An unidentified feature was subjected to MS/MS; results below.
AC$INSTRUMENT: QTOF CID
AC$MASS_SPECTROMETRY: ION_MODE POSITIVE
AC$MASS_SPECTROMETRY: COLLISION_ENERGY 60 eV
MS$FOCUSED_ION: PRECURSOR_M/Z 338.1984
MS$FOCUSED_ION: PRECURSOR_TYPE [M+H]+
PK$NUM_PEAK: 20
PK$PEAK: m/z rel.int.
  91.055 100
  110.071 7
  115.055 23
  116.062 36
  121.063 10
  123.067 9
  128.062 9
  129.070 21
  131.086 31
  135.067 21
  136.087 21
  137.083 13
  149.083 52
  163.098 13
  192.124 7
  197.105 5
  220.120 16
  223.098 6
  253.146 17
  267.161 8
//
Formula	C19H23N5O
Smiles	C1(=O)CN(c2cc(N3CCc4ccccc4C3C)ncn2)CCN1C
